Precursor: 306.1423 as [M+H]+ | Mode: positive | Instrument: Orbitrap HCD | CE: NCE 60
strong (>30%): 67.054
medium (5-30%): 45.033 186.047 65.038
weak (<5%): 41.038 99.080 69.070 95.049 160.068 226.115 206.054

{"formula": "C13H18F3N3O2", "groups": "amide, methoxy, pyrazole, trifluoromethyl", "smiles": "COCC1(C(=O)Nc2c(C)c(C(F)(F)F)nn2C)CCC1"}
